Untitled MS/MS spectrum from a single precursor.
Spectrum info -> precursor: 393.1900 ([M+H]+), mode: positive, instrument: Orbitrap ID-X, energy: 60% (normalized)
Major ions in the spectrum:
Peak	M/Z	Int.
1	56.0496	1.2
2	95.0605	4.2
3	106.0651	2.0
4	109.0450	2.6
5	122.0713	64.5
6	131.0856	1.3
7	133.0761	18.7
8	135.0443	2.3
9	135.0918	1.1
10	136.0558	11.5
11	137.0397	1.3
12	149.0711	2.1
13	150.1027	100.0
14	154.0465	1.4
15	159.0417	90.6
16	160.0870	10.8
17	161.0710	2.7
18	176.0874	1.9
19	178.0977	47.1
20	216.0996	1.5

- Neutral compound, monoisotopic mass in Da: 392.1824
- Elemental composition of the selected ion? C20H24F3N4O+
- Fragment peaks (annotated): 178.0977 C9H12N3O+, 159.0417 C8H6F3+, 150.1027 C8H12N3+, 133.0761 C8H9N2+, 122.0713 C6H8N3+
- Suggest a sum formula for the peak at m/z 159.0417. C8H6F3+
- Seeing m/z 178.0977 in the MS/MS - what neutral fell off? C11H12F3N
- Elemental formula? C20H23F3N4O
- Structural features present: amide, primary amine, benzene ring, pyrazole, trifluoromethyl
- Best-matching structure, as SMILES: NCC1CCCn2ncc(C(=O)N(Cc3ccccc3C(F)(F)F)C3CC3)c21
